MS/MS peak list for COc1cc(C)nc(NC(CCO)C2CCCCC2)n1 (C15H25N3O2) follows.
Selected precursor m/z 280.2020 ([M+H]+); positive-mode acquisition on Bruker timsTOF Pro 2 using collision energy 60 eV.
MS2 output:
65.0385 5
66.0344 3
67.0292 18
67.0544 23
77.0388 19
79.0544 74
81.0699 85
83.0238 8
84.0445 100
91.0548 3
93.0453 2
93.0703 6
95.0859 16
96.0561 4
97.0638 6
98.0607 2
108.0560 24
123.0560 26
125.0587 5
140.0823 30
CCS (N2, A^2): 169.0
